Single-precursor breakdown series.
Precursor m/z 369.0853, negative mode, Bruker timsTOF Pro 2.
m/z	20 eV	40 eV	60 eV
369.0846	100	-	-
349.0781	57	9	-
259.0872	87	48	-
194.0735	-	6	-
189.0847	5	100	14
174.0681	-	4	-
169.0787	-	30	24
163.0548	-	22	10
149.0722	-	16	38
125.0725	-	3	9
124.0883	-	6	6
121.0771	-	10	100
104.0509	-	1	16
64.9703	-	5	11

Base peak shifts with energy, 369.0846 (C12H16F3N4O4S-) first, then 121.0771 (C7H9N2-) at the top of the ramp.
1. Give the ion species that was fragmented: [M-H]-
2. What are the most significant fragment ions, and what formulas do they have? 349.0781 C12H15F2N4O4S-; 259.0872 C9H15N4O3S-; 189.0847 C8H11F2N2O-; 169.0787 C8H10FN2O-; 163.0548 C5H11N2O2S-; 121.0771 C7H9N2-; 104.0509 C7H6N-; 64.9703 HO2S-
3. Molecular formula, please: C12H17F3N4O4S
4. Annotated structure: Cc1onc(N)c1S(=O)(=O)NC1CCN(C(=O)CC(F)(F)F)CC1
